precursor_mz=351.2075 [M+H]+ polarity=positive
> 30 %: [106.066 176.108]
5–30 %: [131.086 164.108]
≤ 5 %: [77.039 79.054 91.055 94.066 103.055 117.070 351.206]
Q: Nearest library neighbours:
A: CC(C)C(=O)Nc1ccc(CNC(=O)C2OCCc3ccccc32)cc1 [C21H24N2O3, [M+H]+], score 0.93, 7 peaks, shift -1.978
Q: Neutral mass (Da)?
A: 350.1994
Q: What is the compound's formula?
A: C22H26N2O2
Q: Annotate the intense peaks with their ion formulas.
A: 176.108 C11H14NO+; 164.108 C10H14NO+; 131.086 C10H11+; 106.066 C7H8N+
Q: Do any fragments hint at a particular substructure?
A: 91.055 = benzyl/tropylium, 77.039 = phenyl
Q: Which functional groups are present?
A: amide, benzene ring
Q: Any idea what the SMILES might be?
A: CC(C)C(=O)Nc1ccc(CNC(=O)C2(c3ccccc3)CCC2)cc1
Q: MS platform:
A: Bruker timsTOF Pro 2
Q: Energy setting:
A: stepped 20/40/60 eV
Q: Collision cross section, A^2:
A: 197.2
